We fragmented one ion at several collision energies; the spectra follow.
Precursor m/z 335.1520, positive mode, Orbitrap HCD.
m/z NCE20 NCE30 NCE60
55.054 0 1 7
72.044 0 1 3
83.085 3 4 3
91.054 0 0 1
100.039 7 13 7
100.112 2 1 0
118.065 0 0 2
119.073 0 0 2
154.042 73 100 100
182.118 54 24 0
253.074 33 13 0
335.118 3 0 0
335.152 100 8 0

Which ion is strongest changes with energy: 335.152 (C18H24ClN2O2+) at the low end, 154.042 (C8H9ClN+) at the high end.
1. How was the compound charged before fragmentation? [M+H]+
2. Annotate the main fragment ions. 253.074 C12H14ClN2O2+; 182.118 C10H16NO2+; 154.042 C8H9ClN+; 100.039 C4H6NO2+
3. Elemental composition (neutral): C18H23ClN2O2
4. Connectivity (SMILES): Cc1ccc(N2CC(C(=O)NC3CCCCC3)CC2=O)cc1Cl
